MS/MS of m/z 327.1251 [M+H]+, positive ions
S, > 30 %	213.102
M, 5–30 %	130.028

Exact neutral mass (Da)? 326.1179
Which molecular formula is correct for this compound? C17H15FN4O2
Resolved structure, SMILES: N#Cc1cccc(C(=O)N2CCCC(Oc3ncc(F)cn3)C2)c1
Instrument: Orbitrap ID-X
Collision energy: NCE 20
